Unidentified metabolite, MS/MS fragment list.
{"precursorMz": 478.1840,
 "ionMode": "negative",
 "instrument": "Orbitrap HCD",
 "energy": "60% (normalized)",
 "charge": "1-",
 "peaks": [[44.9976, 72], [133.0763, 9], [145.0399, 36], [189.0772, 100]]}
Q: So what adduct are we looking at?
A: [M+HCOO]-
Q: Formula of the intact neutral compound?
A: C22H23N7O3
Q: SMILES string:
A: Cc1cc(C)n(-c2ccc(=O)n(CCNC(=O)CCn3cnc4ccccc4c3=O)n2)n1
